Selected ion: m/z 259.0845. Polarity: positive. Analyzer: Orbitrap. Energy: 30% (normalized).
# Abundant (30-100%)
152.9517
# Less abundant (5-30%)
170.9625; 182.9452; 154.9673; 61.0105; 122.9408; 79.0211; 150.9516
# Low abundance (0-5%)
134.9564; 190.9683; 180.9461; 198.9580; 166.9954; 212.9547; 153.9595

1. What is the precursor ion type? [M+Na]+
2. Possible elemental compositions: C15H12N2O (+1.3 ppm), C7H13F5N2O (+2.0 ppm), C12H13FN2O2 (-3.5 ppm), C7H16N4O3S (+4.1 ppm); 5 CHNOPSFCl formulas within 5 ppm
3. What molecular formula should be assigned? C15H12N2O
4. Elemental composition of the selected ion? C15H12N2NaO+
